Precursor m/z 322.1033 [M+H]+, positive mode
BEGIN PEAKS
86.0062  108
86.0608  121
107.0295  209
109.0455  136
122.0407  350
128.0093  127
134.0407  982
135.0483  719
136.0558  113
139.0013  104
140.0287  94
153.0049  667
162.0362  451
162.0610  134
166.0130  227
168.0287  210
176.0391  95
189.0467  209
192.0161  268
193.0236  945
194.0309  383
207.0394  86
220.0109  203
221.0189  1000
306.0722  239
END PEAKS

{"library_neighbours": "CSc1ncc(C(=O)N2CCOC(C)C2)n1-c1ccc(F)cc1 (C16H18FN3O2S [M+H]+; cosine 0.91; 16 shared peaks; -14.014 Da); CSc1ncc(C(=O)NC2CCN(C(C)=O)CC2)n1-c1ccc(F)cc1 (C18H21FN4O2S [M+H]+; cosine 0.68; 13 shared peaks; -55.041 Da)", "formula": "C15H16FN3O2S", "precursor_ion": "C15H17FN3O2S+", "fragments": "221.0189 C10H6FN2OS+; 194.0309 C9H7FN2S+; 193.0236 C9H6FN2S+", "smiles": "c1nc(SC)n(-c2ccc(F)cc2)c1C(=O)N1CCOCC1", "instrument": "Bruker timsTOF Pro 2", "collision_energy": "60 eV"}
